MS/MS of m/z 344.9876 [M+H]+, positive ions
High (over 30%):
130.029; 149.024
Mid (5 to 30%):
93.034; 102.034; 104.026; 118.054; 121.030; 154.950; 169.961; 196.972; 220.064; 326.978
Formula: C15H9BrN2O3
Smiles: O=C(O)c1ccccc1-c1nc(-c2ccccc2Br)no1
Instrument: Bruker timsTOF Pro 2
Collision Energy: 40 eV
Ccs: 160.8
